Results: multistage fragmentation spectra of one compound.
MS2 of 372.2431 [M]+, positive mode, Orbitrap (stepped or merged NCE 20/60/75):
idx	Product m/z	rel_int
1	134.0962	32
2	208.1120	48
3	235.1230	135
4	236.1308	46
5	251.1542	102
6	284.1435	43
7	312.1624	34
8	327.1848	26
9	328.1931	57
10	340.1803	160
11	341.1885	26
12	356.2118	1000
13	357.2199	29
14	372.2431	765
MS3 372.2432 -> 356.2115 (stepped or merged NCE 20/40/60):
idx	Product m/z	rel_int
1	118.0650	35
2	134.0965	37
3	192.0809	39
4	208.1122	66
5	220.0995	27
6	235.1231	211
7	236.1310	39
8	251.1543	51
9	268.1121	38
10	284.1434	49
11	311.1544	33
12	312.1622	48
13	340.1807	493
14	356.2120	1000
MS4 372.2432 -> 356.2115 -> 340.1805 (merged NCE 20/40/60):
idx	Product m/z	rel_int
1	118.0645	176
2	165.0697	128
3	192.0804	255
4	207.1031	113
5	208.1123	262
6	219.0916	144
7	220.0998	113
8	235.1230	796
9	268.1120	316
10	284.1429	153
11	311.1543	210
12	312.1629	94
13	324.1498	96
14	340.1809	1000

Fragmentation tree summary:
C25H30N3+ -(CH4)-> C24H26N3+ -(CH4)-> C23H22N3+
MolecularFormula:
C25H30N3+
So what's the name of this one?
Gentian violet cation
2D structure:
CN(C)c1ccc(C(=C2C=CC(=[N+](C)C)C=C2)c2ccc(N(C)C)cc2)cc1
